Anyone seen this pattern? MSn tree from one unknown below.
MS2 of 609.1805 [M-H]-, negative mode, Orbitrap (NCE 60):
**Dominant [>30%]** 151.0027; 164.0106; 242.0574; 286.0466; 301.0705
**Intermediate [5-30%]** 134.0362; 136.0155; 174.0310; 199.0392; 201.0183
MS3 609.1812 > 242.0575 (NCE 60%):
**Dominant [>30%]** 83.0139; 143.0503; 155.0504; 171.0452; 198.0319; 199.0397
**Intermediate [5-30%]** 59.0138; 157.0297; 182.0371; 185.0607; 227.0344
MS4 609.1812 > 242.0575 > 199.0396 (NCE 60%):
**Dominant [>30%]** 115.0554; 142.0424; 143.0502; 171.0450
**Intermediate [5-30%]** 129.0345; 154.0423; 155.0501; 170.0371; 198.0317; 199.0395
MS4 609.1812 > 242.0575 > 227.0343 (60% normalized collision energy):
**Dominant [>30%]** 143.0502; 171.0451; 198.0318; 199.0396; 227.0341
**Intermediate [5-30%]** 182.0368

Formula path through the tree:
C28H33O15- -(C14H23O11)-> C14H10O4- -(C2H3O)-> C12H7O3-
C28H33O15- -(C14H23O11)-> C14H10O4- -(CH3)-> C13H7O4-
Formula	C28H34O15
Smiles	COc1ccc(C2CC(=O)c3c(O)cc(OC4OC(COC5OC(C)C(O)C(O)C5O)C(O)C(O)C4O)cc3O2)cc1O
Name	hesperidin
